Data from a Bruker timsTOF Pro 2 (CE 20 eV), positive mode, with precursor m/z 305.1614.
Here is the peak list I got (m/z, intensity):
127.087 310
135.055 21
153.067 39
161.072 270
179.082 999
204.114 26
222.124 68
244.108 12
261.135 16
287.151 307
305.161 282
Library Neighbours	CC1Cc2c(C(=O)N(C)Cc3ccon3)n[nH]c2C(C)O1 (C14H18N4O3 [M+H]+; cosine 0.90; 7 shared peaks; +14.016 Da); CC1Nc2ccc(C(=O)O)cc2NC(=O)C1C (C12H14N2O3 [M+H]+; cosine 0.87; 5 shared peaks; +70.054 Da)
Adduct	[M+H]+
Neutral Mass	304.1535
Formula	C15H20N4O3
Groups	amide, pyrazole
Smiles	Cc1cc(CN(C)C(=O)c2n[nH]c3c2CC(C)OC3C)no1
